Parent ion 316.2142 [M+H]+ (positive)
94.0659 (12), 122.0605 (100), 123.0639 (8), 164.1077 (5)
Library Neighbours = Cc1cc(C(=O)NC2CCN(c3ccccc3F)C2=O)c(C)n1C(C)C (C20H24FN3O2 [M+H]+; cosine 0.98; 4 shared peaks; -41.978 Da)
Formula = C17H25N5O
Smiles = Cc1cc(C(=O)NCCc2nncn2C2CC2)c(C)n1C(C)C
Instrument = Bruker timsTOF Pro 2
Collision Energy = 60 eV
